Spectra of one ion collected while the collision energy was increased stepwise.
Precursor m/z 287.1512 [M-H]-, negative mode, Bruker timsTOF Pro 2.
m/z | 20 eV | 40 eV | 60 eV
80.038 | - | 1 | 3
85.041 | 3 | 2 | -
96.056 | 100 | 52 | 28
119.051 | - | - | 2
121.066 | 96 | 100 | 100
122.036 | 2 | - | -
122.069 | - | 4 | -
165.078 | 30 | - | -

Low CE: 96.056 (C4H6N3-) most intense. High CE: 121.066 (C8H9O-) most intense.
Q: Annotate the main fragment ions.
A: 165.078 C7H9N4O-; 121.066 C8H9O-; 96.056 C4H6N3-
Q: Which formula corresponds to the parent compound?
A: C15H20N4O2
Q: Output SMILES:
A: Cc1ccc(OCCNC(=O)NCc2cc[nH]n2)c(C)c1
